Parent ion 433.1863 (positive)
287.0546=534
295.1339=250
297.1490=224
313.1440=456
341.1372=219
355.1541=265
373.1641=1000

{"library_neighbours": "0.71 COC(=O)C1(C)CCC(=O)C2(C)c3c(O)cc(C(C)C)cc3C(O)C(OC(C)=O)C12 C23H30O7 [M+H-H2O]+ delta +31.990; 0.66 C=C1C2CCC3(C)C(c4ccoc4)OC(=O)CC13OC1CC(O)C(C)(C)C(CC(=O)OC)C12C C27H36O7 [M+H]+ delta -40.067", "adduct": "[M+H]+", "formula": "C23H28O8", "np_class": "Terpenoids > Diterpenoids", "smiles": "COC(=O)C1CC(OC(C)=O)C(=O)C2C1(C)CCC1C(=O)OC(c3ccoc3)CC12C", "name": "Salvinorin A", "instrument": "Orbitrap ID-X", "collision_energy": "20% (normalized)"}
